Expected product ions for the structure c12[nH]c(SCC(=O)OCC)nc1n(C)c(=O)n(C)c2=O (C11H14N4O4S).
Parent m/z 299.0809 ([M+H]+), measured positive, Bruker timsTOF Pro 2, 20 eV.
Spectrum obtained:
BEGIN PEAKS
peak 211.0294 336 C7H7N4O2S+
peak 225.0446 197 C8H9N4O2S+
peak 253.0395 999 C9H9N4O3S+
peak 271.0499 128 C9H11N4O4S+
peak 299.0811 557 C11H15N4O4S+
END PEAKS
